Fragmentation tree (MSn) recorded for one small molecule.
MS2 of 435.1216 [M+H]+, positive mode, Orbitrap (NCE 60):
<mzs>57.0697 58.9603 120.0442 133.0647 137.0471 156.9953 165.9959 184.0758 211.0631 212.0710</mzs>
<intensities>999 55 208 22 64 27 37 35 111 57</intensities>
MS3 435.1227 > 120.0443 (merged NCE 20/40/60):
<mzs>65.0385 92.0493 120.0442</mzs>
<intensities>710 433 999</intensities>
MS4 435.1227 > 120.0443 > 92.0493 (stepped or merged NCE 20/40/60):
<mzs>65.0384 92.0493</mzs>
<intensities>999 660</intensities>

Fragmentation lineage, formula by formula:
C20H23N2O7S+ -(C13H17NO6S)-> C7H6NO+ -(CO)-> C6H6N+
{"formula": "C20H22N2O7S", "class": "Benzoic acids and derivatives", "name": "Sivelestat", "smiles": "CC(C)(C)C(=O)Oc1ccc(S(=O)(=O)Nc2ccccc2C(=O)NCC(=O)O)cc1"}
